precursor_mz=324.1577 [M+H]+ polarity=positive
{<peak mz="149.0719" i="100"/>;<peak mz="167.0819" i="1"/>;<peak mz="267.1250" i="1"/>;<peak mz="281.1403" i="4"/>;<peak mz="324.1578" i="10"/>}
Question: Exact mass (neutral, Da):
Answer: 323.1495
Question: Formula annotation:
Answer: C16H17N7O
Question: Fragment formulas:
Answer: 149.0719 C8H9N2O+
Question: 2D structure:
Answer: Cn1nnnc1-c1cccc(NC(=O)c2[nH]nc3c2CCCC3)c1
Question: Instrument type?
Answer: Bruker timsTOF Pro 2
Question: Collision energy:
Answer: 20 eV
Question: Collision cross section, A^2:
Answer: 184.9
